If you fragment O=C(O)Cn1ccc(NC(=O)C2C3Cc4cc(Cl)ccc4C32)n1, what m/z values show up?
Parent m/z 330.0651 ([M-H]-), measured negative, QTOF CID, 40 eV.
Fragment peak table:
**Big peaks [above 30% of base peak]** 163.0320 [C10H8Cl-]
**Mid-size peaks [5-30%]** 127.0552 [C10H7-]; 161.0167 [C10H6Cl-]; 189.0107 [C11H6ClO-]; 206.0375 [C11H9ClNO-]
**Small peaks [below 5%]** 81.0331 [C5H5O-]; 284.0578 [C15H11ClN3O-]
CCS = 176.4
